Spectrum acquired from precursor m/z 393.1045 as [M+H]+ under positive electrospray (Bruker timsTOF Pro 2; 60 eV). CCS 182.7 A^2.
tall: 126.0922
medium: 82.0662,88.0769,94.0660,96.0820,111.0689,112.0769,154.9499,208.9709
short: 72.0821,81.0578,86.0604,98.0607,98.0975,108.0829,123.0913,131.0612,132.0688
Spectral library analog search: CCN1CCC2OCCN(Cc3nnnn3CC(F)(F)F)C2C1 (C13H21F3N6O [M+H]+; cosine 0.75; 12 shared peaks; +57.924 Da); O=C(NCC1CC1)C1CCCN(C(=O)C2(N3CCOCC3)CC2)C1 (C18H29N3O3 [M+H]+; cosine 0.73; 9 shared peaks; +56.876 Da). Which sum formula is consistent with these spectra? C16H21BrN6O. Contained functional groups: tertiary amine, benzene ring, piperidine, morpholine, aryl bromide. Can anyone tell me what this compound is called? 1-(2-bromophenyl)-5-({6-methyl-octahydro-2H-pyrido[4,3-b][1,4]oxazin-4-yl}methyl)-1H-1,2,3,4-tetrazole. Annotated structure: Brc1ccccc1-n1nnnc1CN1CCOC2CCN(C)CC21.
